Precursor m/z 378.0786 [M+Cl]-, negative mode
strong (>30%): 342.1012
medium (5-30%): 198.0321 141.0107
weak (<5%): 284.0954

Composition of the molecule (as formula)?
C18H18ClN3O2
Write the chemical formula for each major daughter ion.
342.1012 C18H17ClN3O2-, 284.0954 C16H15ClN3-, 198.0321 C9H9ClNO2-, 141.0107 C7H6ClO-
What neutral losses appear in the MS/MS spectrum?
ClH (hydrogen chloride) to 342.1012
Elucidated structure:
Cc1cc(Cl)ccc1OCC(=O)NCCc1nc2ccccc2[nH]1
Compound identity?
N-[2-(1H-benzimidazol-2-yl)ethyl]-2-(4-chloro-2-methylphenoxy)acetamide
Instrument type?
Orbitrap ID-X
CE:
NCE 20%
